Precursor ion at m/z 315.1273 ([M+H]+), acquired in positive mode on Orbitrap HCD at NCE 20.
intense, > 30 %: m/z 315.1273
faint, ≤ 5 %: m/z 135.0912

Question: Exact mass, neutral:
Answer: 314.1201
Question: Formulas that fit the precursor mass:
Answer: C12H23FO6S (+0.3 ppm), C16H18N4OS (-0.3 ppm), C14H20FN2O3P (+1.5 ppm), C11H18F4N4S (+3.8 ppm); 23 CHNOPSFCl formulas within 5 ppm
Question: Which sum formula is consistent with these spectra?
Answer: C16H18N4OS
Question: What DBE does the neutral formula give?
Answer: 10
Question: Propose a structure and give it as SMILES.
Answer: Cc1cc(C(=O)Nc2nc3c(s2)CCCC3)nc(C2CC2)n1
Question: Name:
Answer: 2-Cyclopropyl-6-methyl-N-(4,5,6,7-tetrahydro-1,3-benzothiazol-2-yl)pyrimidine-4-carboxamide
